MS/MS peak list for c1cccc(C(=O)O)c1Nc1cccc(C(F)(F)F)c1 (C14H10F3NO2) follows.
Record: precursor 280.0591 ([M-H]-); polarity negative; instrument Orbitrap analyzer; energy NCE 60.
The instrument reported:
WEAK (≤ 5 %): 196.056 [C13H7FN-],214.046 [C13H6F2N-],227.038. MEDIUM (5–30 %): 236.068 [C13H9F3N-],160.037 [C7H5F3N-],166.065 [C12H8N-],194.040 [C13H5FN-],216.062 [C13H8F2N-]. STRONG (> 30 %): 176.050 [C13H6N-],215.054 [C13H7F2N-],234.053 [C13H7F3N-].
